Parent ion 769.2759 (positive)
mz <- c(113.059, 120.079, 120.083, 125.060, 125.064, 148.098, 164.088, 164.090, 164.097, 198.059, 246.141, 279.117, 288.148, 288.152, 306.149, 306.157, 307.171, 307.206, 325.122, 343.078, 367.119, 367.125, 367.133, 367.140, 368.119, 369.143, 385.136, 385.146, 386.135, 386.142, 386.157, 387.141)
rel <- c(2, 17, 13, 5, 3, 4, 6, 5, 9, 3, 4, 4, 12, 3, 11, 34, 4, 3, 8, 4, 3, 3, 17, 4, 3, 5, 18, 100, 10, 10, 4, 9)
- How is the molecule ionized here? [2M+H]+
- Give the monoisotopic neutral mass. 384.1355
- Which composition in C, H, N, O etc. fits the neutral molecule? C17H24N2O6S
- Label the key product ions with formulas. 325.122 C15H21N2O4S+, 125.060 C7H9O2+, 120.079 C8H10N+
- Structure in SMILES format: Cc1ccccc1N(CC(=O)NC1(CC(=O)O)CCOCC1)S(C)(=O)=O
- Which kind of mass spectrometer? Bruker timsTOF Pro 2
- CE: stepped 20/40/60 eV
